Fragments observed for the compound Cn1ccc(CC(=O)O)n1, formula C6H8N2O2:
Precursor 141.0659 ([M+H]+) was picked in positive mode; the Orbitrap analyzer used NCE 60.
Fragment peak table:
[95.0601, 100];[55.0414, 39];[42.0337, 20];[68.0492, 11];[54.0336, 9];[41.0384, 3];[52.0306, 3];[67.0413, 3]
